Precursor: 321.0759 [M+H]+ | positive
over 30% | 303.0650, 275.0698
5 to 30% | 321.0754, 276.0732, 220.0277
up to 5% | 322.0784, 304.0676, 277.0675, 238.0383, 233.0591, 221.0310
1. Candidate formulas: C12H17F5S2 (-1.7 ppm), C14H13ClN4O3 (+3.1 ppm), C8H14F2N2O9 (+5.9 ppm), C12H17O8P (+7.9 ppm); 91 CHNOPSFCl formulas within 10 ppm
2. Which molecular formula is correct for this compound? C14H13ClN4O3
3. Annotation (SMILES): Cc1nc(C(=O)NC2(C(=O)O)CC2)nn1-c1ccccc1Cl
4. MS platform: Bruker timsTOF Pro 2
5. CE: 20 eV
6. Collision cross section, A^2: 173.9
